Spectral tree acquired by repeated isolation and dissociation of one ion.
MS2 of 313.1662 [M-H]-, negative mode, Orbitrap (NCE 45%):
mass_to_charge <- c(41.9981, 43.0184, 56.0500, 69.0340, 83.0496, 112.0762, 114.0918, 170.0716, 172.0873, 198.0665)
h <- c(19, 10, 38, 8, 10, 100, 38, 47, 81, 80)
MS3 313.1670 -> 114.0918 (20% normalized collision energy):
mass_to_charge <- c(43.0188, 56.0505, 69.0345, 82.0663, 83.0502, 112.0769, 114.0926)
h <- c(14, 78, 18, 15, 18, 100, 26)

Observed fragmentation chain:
C17H21N4O2- -(C11H9N3O)-> C6H12NO-
FORMULA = C17H22N4O2
SMILES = c1(NC(=O)N2CCCC(CO)C2)cccc(-c2nccn2C)c1
